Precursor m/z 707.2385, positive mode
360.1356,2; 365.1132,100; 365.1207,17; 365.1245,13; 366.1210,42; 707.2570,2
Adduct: [2M+Na]+
Formula: C16H18N6OS
Precursor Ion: C32H36N12NaO2S2+
Instrument: Bruker timsTOF Pro 2
Collision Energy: 20 eV
Ccs: 249.8
